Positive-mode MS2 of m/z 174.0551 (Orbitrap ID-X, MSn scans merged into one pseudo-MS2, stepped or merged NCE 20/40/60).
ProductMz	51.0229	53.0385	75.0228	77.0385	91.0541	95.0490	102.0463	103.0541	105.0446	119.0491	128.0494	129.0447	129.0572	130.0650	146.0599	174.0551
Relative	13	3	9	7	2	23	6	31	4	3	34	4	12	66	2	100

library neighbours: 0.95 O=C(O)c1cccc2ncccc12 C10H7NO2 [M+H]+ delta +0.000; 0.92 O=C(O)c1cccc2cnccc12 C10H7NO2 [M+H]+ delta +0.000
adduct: [M+H]+
formula: C10H7NO2
fragments: 130.0650 C9H8N+, 129.0572 C9H7N+, 128.0494 C9H6N+, 77.0385 C6H5+
diagnostic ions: 77.0385 = phenyl
smiles: c1(C(=O)O)ccc2ncccc2c1
name: Quinoline-6-carboxylic acid
